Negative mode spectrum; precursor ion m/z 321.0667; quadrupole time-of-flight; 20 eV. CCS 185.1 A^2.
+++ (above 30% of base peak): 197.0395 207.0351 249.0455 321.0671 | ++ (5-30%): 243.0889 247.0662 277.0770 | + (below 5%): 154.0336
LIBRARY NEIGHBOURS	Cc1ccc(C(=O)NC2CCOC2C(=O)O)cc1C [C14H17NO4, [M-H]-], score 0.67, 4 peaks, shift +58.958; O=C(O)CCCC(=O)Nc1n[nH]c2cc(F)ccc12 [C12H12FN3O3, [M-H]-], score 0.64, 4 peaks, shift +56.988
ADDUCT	[M-H]-
FORMULA	C13H14N4O4S
FRAGMENTS	249.0455 C10H9N4O2S-; 207.0351 C8H7N4OS-; 197.0395 C8H9N2O2S-
RDBE	9
SMILES	c1cn(CC(=O)O)nc1NC(=O)c1csc(C2CCCO2)n1
